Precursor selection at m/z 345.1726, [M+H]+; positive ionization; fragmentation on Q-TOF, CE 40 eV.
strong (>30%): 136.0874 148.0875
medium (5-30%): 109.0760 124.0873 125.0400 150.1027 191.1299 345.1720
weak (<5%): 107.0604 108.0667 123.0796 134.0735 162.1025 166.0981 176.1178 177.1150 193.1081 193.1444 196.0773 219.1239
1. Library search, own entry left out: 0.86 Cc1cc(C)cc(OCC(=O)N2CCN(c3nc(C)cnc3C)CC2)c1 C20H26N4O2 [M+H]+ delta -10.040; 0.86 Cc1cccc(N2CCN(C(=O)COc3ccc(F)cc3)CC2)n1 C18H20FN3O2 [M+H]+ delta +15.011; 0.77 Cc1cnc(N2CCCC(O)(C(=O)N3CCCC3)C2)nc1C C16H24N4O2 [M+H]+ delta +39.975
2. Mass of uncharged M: 344.1649
3. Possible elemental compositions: C18H21FN4O2 (+1.4 ppm), C19H30Cl2O (-5.9 ppm), C11H26FN4O5P (+8.2 ppm), C16H20F4N4 (+8.5 ppm); 55 CHNOPSFCl formulas within 10 ppm
4. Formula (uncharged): C18H21FN4O2
5. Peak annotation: 193.1444 C10H17N4+, 162.1025 C9H12N3+, 150.1027 C8H12N3+, 136.0874 C7H10N3+, 125.0400 C7H6FO+, 124.0873 C6H10N3+, 109.0760 C6H9N2+, 108.0667 C6H8N2+
6. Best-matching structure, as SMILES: Cc1cnc(C)c(N2CCN(C(=O)COc3ccc(F)cc3)CC2)n1
